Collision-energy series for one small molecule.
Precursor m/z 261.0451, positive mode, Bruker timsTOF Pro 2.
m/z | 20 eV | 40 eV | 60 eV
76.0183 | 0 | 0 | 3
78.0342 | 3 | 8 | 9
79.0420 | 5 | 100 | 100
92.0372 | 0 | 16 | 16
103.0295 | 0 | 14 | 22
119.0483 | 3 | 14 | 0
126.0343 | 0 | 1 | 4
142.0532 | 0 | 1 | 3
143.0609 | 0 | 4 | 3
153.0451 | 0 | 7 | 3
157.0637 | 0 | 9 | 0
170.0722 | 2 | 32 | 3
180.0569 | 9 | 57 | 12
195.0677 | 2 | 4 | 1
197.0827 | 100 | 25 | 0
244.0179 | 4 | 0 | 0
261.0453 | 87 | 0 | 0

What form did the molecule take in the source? [M+H]+. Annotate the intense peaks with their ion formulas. 103.0295 C6H3N2+, 92.0372 C5H4N2+, 79.0420 C5H5N+. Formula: C11H8N4O2S. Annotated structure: N#Cc1ccnc(NS(=O)(=O)c2cccnc2)c1.
